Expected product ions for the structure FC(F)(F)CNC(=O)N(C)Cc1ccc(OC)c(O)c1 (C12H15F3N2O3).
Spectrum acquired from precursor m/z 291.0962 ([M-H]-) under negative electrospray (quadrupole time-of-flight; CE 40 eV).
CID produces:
121.0300 100 C7H5O2-
151.0642 69 C8H9NO2-
78.0167 46 C2H2F2N-
135.0381 43 C4H5F2N2O-
115.0319 16 C4H4FN2O-
95.0251 9
Collision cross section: 163.4
